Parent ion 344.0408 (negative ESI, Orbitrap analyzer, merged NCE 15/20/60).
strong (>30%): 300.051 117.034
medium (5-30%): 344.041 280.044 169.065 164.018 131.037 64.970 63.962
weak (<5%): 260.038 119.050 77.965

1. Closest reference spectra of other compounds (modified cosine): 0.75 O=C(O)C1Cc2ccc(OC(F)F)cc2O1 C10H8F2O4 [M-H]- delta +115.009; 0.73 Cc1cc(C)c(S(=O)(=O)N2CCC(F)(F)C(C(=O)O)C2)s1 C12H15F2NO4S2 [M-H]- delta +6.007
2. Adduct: [M-H]-
3. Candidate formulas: C14H13F2NO5S (-0.5 ppm), C16H10F2N3O2P (+0.6 ppm), C18H8FN5S (-1.1 ppm), C8H16Cl2F3N3O4 (+3.1 ppm), C10H20NO6PS2 (+3.2 ppm); 55 CHNOPSFCl formulas within 5 ppm
4. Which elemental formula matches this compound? C14H13F2NO5S
5. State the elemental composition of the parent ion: C14H12F2NO5S-
6. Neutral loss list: CO2 (carbon dioxide) to 300.051
7. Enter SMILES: O=C(O)C1CN(S(=O)(=O)c2cc3ccccc3o2)CCC1(F)F
